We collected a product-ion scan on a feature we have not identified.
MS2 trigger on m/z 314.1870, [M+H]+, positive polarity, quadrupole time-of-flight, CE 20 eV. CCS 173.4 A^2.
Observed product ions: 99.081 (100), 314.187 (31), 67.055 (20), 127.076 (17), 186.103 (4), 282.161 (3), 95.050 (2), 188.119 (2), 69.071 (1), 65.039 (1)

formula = C18H23N3O2
smiles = COCC1(C(=O)N2CCN(c3ccccc3C#N)CC2)CCC1
